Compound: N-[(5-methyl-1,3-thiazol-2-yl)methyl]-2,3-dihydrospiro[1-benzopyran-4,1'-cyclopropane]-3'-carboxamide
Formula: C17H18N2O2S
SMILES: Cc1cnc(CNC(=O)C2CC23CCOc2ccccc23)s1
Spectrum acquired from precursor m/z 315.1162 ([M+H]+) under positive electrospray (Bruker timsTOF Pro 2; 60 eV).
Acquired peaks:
strong (>30%): 91.0550 112.0222 115.0548 141.0703 144.0573
medium (5-30%): 85.0114 103.0548 117.0689 128.0622 129.0704 131.0497 131.0861 151.0546 168.0575 169.0654
weak (<5%): 159.0806
